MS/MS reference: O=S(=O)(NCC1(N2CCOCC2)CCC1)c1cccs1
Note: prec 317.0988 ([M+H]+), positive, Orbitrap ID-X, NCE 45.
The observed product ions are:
67.0539 10
70.0648 2
82.0648 4
88.0753 34
98.9896 14
100.0753 4
126.0910 8
146.9565 100
154.1223 7
166.0682 5
